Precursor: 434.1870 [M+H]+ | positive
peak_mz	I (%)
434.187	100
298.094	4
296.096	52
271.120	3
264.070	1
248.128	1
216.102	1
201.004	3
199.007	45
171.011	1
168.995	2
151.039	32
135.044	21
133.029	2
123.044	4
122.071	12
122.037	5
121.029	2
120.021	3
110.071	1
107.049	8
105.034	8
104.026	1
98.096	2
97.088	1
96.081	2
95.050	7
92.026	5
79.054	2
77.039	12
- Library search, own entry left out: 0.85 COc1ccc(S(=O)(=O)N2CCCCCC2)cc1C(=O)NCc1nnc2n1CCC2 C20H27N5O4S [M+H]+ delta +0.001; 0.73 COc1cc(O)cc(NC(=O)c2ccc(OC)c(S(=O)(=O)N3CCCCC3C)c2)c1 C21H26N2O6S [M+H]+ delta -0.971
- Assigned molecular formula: C20H27N5O4S
- Any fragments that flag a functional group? 135.044 = methylenedioxybenzyl or methoxybenzoyl, 105.034 = benzoyl, 77.039 = phenyl
- 2D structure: COc1ccc(C(=O)NCc2nnc3n2CCC3)cc1S(=O)(=O)N1CCCCC1C
- Which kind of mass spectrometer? Bruker timsTOF Pro 2
- CE: stepped 20/40/60 eV
- Collision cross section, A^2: 213.2
